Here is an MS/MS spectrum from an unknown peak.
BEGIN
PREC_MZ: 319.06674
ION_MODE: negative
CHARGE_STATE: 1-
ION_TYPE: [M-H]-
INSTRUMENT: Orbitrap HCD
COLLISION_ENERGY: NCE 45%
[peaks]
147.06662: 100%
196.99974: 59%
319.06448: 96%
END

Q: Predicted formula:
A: C14H13FN4O2S
Q: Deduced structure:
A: Cc1nc2c(NS(=O)(=O)c3ccc(F)c(C)c3)cccn2n1
Q: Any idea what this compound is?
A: 4-FLUORO-3-METHYL-N-{2-METHYL-[1,2,4]TRIAZOLO[1,5-A]PYRIDIN-8-YL}BENZENE-1-SULFONAMIDE
